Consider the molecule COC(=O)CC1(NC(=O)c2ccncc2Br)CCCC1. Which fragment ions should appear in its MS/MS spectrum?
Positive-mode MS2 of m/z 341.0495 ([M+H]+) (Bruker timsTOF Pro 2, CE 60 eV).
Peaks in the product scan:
strong (>30%): 79.0419 [C5H5N+] 157.9604 [C5H5BrN+]
medium (5-30%): 78.0340 [C5H4N+] 94.0532 [C5H6N2+] 159.0922 [C10H11N2+] 172.9708 [C5H6BrN2+] 200.9663 [C6H6BrN2O+]
weak (<5%): 170.9660
Ion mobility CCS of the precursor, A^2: 172.5
